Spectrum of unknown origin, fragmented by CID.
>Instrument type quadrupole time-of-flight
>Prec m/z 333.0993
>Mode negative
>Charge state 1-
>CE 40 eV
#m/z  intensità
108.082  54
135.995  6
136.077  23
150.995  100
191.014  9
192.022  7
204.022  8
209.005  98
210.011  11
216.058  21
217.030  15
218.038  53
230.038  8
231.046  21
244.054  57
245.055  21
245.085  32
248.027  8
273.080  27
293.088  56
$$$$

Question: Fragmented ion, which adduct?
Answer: [M-H]-
Question: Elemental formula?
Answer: C15H18ClF3N2O
Question: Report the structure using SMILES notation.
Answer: O=C(CC1CCNCC1)NC(c1ccc(Cl)cc1)C(F)(F)F
